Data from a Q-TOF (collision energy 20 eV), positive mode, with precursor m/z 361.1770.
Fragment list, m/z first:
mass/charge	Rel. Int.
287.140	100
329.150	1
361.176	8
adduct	[M+H]+
neutral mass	360.1685
formula	C19H24N2O5
fragments	287.140 C16H19N2O3+
smiles	COC(=O)CC1c2cc(OC)c(OC)cc2CCN1Cc1cc(C)on1
